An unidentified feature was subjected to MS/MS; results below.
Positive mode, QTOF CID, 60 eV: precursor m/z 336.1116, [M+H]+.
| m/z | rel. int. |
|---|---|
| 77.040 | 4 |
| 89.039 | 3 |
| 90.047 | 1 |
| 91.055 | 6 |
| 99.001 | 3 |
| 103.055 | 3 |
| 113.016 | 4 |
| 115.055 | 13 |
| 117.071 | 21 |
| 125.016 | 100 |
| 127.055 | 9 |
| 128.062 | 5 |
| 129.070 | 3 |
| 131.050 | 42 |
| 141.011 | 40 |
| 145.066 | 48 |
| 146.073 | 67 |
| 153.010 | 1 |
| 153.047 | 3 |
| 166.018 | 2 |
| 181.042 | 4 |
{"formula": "C16H18ClN3O3", "smiles": "Cc1noc(CCC(=O)NC2CCCOc3cc(Cl)ccc32)n1"}
